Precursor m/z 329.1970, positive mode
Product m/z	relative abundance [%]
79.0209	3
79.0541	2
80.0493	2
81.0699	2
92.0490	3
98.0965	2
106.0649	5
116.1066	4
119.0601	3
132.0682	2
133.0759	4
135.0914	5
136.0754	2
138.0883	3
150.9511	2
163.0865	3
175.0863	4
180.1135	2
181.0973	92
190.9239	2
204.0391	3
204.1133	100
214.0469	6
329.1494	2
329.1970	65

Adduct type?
[M+H-H2O]+
Give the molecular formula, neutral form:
C18H26N4O3
Deduce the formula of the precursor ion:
C18H25N4O2+
Annotate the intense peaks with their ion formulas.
204.1133 C11H14N3O+, 181.0973 C9H13N2O2+, 175.0863 C10H11N2O+, 163.0865 C9H11N2O+, 135.0914 C8H11N2+, 133.0759 C8H9N2+, 106.0649 C7H8N+, 92.0490 C6H6N+
In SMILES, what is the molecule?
CC(=O)NC1(C(=O)Nc2ccc(N3CCOCC3)cn2)CCCCC1
Instrument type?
Orbitrap ID-X
Collision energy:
stepped or merged NCE 20/45/60
